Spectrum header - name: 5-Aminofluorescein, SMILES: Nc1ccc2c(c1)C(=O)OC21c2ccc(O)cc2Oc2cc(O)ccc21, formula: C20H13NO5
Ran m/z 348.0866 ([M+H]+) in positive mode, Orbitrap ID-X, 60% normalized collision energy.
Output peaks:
304.0980, int 100
348.0878, int 98
302.0824, int 83
286.0875, int 36
92.0493, int 25
120.0443, int 24
246.0921, int 23
276.1029, int 23
287.0711, int 22
231.0812, int 17
274.0877, int 16
248.1075, int 15
110.0598, int 12
230.0974, int 12
275.0959, int 9
259.0759, int 9
